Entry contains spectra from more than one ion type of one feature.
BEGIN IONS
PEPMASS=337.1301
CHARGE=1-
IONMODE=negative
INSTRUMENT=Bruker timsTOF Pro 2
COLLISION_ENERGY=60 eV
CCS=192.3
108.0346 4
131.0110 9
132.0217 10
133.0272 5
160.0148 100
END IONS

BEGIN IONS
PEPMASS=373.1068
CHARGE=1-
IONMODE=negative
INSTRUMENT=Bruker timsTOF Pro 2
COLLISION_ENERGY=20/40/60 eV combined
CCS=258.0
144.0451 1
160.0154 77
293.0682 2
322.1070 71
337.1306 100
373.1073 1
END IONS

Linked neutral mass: 338.1374 from 337.1301 as [M-H]-, 338.1374 from 373.1068 as [M+Cl]-
Q: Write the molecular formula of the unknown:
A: C18H18N4O3
Q: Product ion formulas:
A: from the [M-H]- precursor, 160.0148 C7H2N3O2-, 132.0217 C6H2N3O-
Q: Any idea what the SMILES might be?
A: CCCNC(=O)c1cccc(C(=O)Nc2cnc3onc(C)c3c2)c1
